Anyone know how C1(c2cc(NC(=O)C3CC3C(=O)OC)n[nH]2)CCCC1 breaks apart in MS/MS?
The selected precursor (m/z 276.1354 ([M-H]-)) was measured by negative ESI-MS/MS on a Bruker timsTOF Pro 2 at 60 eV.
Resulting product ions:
strong (>30%): 150.1036 [C8H12N3-] 160.0888 [C9H10N3-] 176.0832 [C9H10N3O-]
medium (5-30%): 67.0191 [C4H3O-] 105.0326 108.0565 [C5H6N3-] 118.0410 [C6H4N3-] 121.0283 122.0355 [C5H4N3O-] 131.0488 134.0365 [C6H4N3O-] 147.0436
